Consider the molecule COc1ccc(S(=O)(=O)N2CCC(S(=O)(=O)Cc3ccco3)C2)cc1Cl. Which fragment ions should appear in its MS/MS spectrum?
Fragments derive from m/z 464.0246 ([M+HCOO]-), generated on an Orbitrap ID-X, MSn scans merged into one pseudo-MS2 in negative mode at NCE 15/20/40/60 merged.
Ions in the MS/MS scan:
mz,intensity
274.031,100
337.992,69
146.025,65
217.968,36
418.018,29
204.973,25
44.998,22
